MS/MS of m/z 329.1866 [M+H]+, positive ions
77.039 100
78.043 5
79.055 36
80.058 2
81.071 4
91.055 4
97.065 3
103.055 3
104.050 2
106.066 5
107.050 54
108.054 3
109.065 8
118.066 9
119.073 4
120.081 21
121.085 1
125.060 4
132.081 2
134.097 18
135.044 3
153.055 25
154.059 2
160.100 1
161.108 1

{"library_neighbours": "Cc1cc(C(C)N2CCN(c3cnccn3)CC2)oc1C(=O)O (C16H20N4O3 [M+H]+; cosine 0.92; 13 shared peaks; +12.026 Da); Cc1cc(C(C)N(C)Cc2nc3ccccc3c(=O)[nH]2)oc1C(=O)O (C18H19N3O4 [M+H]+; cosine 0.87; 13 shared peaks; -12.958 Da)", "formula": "C19H24N2O3", "fragments": "153.055 C8H9O3+; 134.097 C9H12N+; 120.081 C8H10N+; 118.066 C8H8N+; 109.065 C7H9O+; 107.050 C7H7O+; 79.055 C6H7+; 77.039 C6H5+", "smiles": "Cc1cc(C(C)N2CCN(c3ccccc3)C(C)C2)oc1C(=O)O", "instrument": "Bruker timsTOF Pro 2", "collision_energy": "60 eV", "ccs": "176.3"}
